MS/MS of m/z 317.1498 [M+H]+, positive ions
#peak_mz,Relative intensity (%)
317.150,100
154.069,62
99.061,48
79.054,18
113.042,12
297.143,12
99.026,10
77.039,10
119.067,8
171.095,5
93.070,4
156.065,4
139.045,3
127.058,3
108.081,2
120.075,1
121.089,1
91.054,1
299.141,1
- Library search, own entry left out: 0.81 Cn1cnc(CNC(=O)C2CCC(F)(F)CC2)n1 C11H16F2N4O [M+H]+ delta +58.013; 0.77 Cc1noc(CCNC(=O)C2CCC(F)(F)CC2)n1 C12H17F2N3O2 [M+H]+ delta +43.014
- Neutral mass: 316.1421
- What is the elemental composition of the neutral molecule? C15H22F2N2OS
- Identify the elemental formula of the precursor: C15H23F2N2OS+
- Interpreted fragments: 297.143 C15H22FN2OS+, 154.069 C8H12NS+, 99.061 C6H8F+, 79.054 C6H7+, 77.039 C6H5+
- Losses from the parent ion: FH (hydrogen fluoride) to 297.143
- Does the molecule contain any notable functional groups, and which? amide, thiazole
- Report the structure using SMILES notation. CC(C)(C)c1csc(CNC(=O)C2CCC(F)(F)CC2)n1
- What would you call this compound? N-[(4-tert-butyl-1,3-thiazol-2-yl)methyl]-4,4-difluorocyclohexane-1-carboxamide
- Which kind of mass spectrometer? Bruker timsTOF Pro 2
- Which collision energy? stepped 20/40/60 eV
- CCS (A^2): 175.8
